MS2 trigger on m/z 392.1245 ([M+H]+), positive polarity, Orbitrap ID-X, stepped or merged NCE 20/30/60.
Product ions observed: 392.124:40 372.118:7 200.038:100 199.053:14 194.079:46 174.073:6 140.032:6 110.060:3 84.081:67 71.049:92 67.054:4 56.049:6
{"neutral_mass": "391.1177", "precursor_ion": "C16H21F3N3O3S+", "fragments": "194.079 C8H11F3NO+, 84.081 C5H10N+, 71.049 C4H7O+", "diagnostic_ions": "84.081 = tetrahydropyridinium (piperidine type)", "formula": "C16H20F3N3O3S", "rdbe": "7", "groups": "amide, piperidine, thiazole, trifluoromethyl", "smiles": "O=C(NC1CCN(C(=O)CC(F)(F)F)CC1)c1csc(C2CCCO2)n1"}
